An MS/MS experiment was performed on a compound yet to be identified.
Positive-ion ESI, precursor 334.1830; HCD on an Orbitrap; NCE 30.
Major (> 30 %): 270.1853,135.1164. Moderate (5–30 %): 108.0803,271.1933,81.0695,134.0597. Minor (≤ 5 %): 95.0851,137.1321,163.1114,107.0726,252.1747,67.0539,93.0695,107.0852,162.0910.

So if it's [M+H]+, the molecule itself is 334.1830 - 1.0073 = 333.1757 Da.
12 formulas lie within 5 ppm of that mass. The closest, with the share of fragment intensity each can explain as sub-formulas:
C19H27NO2S -1.6 ppm, 100%
C16H25F2NO4 +1.7 ppm, 97%
C12H24FN7OS +3.0 ppm, 93%
C19H27NO2S explains the most fragment signal, so it is taken as the formula (-1.6 ppm, 7 rings plus double bonds).
Diagnostic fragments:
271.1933 C18H25NO+, loss of CH3OS
270.1853 C18H24NO+, loss of CH4OS
135.1164 C10H15+, loss of C9H13NO2S
134.0597 C8H8NO+, loss of C11H20OS
108.0803 C7H10N+, loss of C12H18O2S
95.0851 C7H11+, loss of C12H17NO2S
81.0695 C6H9+, loss of C13H19NO2S
Possible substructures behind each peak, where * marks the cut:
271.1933 *Cc1cccc(NC(=O)C2CCC3CCCCC3C2)c1
270.1853 *Cc1cccc(NC(=O)C2CCC3CCCCC3C2)c1
135.1164 *C1CCC2CCCCC2C1
134.0597 *Cc1cccc(NC(*)=O)c1
Hit: N-[3-(methanesulfinylmethyl)phenyl]-decahydronaphthalene-2-carboxamide, C19H27NO2S, C[S+]([O-])Cc1cccc(NC(=O)C2CCC3CCCCC3C2)c1
